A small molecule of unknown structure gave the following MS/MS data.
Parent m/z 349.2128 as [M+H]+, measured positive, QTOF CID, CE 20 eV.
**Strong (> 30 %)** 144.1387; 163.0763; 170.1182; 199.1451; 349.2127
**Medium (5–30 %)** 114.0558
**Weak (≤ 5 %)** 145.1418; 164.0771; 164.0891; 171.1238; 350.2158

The [M+H]+ assignment implies a neutral mass of 349.2128 - 1.0073 = 348.2055 Da.
Formula: C19H28N2O4, +1.8 ppm, RDBE 7 (one of 30 candidates at 10 ppm).
Key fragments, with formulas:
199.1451 C10H19N2O2+, loss of C9H10O2
170.1182 C9H16NO2+, loss of C10H13NO2
163.0763 C10H11O2+, loss of C9H18N2O2
144.1387 C8H18NO+, loss of C11H11NO3
114.0558 C5H8NO2+, loss of C14H21NO2
Portions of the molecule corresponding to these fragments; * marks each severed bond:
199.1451 *CNC(=O)N1CCC(OCC(C)C)C1
170.1182 *C(=O)N1CCC(OCC(C)C)C1
163.0763 *Cc1ccc2c(c1)OCCCO2
144.1387 *N1CCC(OCC(C)C)C1
Result: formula C19H28N2O4, SMILES CC(C)COC1CCN(C(=O)NCc2ccc3c(c2)OCCCO3)C1
